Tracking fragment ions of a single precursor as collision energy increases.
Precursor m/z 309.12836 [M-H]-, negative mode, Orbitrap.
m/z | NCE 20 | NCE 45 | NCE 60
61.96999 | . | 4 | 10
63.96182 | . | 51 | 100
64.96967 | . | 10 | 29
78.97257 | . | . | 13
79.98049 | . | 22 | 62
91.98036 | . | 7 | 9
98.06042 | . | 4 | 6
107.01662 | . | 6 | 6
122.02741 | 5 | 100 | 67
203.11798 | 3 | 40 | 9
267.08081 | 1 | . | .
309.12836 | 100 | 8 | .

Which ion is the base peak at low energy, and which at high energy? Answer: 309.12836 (C15H21N2O3S-) and 63.96182 (O2S-), respectively.
Q: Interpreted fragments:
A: 203.11798 C12H15N2O-, 122.02741 C3H8NO2S-, 79.98049 H2NO2S-, 78.97257 HNO2S-, 64.96967 HO2S-, 63.96182 O2S-
Q: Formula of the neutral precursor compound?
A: C15H22N2O3S
Q: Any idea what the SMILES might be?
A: CCCS(=O)(=O)NCC1CC(=O)N(Cc2ccccc2)C1
